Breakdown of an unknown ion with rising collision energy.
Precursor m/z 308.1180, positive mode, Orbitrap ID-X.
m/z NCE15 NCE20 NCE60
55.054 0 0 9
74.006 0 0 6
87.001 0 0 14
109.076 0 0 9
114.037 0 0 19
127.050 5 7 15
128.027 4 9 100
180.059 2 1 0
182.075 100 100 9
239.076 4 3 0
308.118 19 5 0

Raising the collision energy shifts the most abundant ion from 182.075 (C8H12N3S+) to 128.027 (C4H6N3S+).
Ion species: [M+H]+
List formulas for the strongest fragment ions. 182.075 C8H12N3S+, 128.027 C4H6N3S+, 127.050 C5H7N2O2+, 87.001 C2H3N2S+
What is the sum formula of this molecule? C13H17N5O2S
Please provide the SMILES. COc1cnc(OC2CCN(c3nc(C)ns3)CC2)nc1
